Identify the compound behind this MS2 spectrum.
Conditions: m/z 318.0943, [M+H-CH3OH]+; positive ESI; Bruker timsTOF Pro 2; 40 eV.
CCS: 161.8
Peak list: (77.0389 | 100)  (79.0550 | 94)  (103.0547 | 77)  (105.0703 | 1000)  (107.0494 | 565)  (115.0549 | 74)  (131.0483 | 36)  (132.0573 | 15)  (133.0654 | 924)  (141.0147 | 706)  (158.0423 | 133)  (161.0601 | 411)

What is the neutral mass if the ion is [M+H-CH3OH]+? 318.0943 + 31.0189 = 349.1132 Da.
formula_candidates=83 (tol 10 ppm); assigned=C18H17F2NO4; error=+1.9 ppm; rdbe=10
Peak-by-peak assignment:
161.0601 C10H9O2+, loss of C7H5F2NO
158.0423 C7H6F2NO+, loss of C10H8O2
141.0147 C7H3F2O+, loss of C10H11NO2
133.0654 C9H9O+, loss of C8H5F2NO2
131.0483 C9H7O+, loss of C8H7F2NO2
107.0494 C7H7O+, loss of C10H7F2NO2; hydroxybenzyl
105.0703 C8H9+, loss of C9H5F2NO3
103.0547 C8H7+, loss of C9H7F2NO3
77.0389 C6H5+, loss of C11H9F2NO3; phenyl
Product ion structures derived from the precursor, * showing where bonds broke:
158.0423 *NC(=O)c1c(F)cccc1F
141.0147 *C(=O)c1c(F)cccc1F
133.0654 *CC(*)Cc1ccc(O)cc1
131.0483 *CC(*)Cc1ccc(O)cc1
It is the C18H17F2NO4 compound drawn as COC(=O)C(CNC(=O)c1c(F)cccc1F)Cc1ccc(O)cc1.
